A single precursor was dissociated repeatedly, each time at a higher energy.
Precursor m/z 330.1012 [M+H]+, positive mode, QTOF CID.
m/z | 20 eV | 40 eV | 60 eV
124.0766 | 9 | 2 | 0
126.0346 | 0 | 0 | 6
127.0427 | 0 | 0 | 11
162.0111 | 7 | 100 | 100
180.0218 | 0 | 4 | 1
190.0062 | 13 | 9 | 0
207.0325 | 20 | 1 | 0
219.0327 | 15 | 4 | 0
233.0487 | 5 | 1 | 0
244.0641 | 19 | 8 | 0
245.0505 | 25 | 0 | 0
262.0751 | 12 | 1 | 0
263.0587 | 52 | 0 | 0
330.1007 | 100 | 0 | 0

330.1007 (C17H17ClN3O2+) is most intense at low collision energy but is overtaken by 162.0111 (C9H5ClN+) at high collision energy.
1. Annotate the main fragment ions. 262.0751 C13H13ClN3O+, 245.0505 C13H10ClN2O+, 244.0641 C13H11ClN3+, 219.0327 C11H8ClN2O+, 207.0325 C10H8ClN2O+, 190.0062 C10H5ClNO+, 162.0111 C9H5ClN+, 127.0427 C9H5N+
2. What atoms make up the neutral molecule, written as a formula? C17H16ClN3O2
3. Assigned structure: O=C(NC1CN(C(=O)c2ccc3ccc(Cl)cc3n2)C1)C1CC1
